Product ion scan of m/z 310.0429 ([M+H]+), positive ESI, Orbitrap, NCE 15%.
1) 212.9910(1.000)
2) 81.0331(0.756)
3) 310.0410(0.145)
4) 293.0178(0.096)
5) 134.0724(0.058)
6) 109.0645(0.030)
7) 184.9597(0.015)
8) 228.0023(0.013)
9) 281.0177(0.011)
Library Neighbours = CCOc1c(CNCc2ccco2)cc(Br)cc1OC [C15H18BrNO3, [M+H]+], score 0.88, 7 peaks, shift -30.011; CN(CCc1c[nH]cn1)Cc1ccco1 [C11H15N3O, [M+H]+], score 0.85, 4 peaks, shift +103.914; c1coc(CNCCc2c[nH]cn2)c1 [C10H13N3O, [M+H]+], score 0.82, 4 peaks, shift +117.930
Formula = C14H16BrNO2
Precursor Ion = C14H17BrNO2+
Fragments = 293.0178 C14H14BrO2+; 212.9910 C9H10BrO+; 134.0724 C9H10O+; 81.0331 C5H5O+
Rdbe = 7
Smiles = CCOc1ccc(Br)cc1CNCc1ccco1
Name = 1-(5-bromo-2-ethoxyphenyl)-N-(furan-2-ylmethyl)methanamine
